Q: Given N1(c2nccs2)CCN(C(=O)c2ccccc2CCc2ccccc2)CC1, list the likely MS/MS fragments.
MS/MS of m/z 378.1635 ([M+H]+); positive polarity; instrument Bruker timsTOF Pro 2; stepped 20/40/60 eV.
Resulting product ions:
378.1641 = 0.316 / 209.0967 = 0.757 / 194.0733 = 0.048 / 191.0859 = 0.071 / 181.1019 = 0.034 / 179.0854 = 0.028 / 166.0781 = 0.036 / 165.0702 = 0.034 / 131.0496 = 0.465 / 103.0547 = 1.000 / 91.0547 = 0.078 / 77.0386 = 0.050
